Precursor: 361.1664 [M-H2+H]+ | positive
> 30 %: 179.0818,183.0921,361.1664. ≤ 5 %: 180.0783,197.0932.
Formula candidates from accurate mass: C14H27F4N2O2P (+0.4 ppm), C14H22N10S (-0.5 ppm), C21H22N4O2 (+1.4 ppm), C18H23FN4O3 (-1.8 ppm), C19H32Cl2O2 (-8.7 ppm); 69 CHNOPSFCl formulas within 10 ppm
Formula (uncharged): C21H22N4O2
Proposed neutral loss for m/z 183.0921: C9H10N2O2
Structure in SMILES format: CC1Cc2c(C(=O)N3CC=C(c4ccc(C#N)cc4)CC3)n[nH]c2C(C)O1
Instrument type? Bruker timsTOF Pro 2
Which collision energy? 20 eV
Collision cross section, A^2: 196.9
